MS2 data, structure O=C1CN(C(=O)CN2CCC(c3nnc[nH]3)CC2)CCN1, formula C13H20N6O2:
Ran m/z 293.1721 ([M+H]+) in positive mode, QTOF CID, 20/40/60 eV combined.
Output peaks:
+++ (above 30% of base peak)	165.114 [C8H13N4+],122.072 [C6H8N3+],293.173 [C13H21N6O2+]
++ (5-30%)	96.081 [C6H10N+],107.048 [C7H7O+],95.061 [C5H7N2+],78.034 [C5H4N+]
+ (below 5%)	136.088 [C7H10N3+],94.065 [C6H8N+]
CCS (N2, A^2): 173.5
